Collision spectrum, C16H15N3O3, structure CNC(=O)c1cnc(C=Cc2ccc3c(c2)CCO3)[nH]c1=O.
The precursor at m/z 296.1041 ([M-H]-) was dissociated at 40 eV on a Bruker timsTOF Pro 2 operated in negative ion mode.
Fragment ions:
m/z|Rel. Int.
93.009|4
119.052|3
145.066|9
164.049|4
170.062|100
239.082|15
296.107|6
